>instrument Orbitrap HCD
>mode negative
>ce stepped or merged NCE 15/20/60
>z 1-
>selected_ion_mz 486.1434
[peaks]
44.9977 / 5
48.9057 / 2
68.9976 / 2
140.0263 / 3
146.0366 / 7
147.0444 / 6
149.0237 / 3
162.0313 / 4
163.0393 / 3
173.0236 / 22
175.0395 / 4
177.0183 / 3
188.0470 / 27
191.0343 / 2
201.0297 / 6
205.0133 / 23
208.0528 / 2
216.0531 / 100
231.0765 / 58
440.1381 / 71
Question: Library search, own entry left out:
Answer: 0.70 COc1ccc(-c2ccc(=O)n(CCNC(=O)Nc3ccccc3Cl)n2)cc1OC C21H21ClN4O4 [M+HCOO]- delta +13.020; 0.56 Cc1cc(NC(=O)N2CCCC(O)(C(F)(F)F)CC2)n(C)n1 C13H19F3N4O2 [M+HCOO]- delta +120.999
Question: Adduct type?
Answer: [M+HCOO]-
Question: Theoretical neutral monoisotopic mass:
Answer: 441.1455
Question: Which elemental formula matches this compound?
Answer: C23H24ClN3O4
Question: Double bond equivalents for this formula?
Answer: 13
Question: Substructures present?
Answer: amide, methoxy, benzene ring, aryl chloride
Question: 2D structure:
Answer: c1cc(OC)c(OC)cc1-c1ccc(=O)n(CCCC(=O)Nc2cccc(Cl)c2C)n1
